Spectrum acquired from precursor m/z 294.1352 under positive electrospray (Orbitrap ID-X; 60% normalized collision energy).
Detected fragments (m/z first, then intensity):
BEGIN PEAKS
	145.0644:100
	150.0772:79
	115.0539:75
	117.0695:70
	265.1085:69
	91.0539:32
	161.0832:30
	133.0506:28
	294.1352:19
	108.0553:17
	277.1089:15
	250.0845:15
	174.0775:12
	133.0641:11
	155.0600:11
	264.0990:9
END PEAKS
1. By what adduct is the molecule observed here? [M+H-H2O]+
2. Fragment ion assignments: 277.1089 C16H13N4O+, 265.1085 C15H13N4O+, 150.0772 C6H8N5+, 145.0644 C10H9O+, 133.0506 C6H5N4+, 117.0695 C9H9+, 115.0539 C9H7+, 91.0539 C7H7+
3. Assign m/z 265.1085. C15H13N4O+
4. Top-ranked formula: C16H17N5O2
5. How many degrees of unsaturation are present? 11
6. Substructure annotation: alcohol, aniline nitrogen, benzene ring, imidazole, pyrimidine
7. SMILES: Cn1cnc2c(NCC(O)c3ccc4c(c3)CCO4)ncnc21
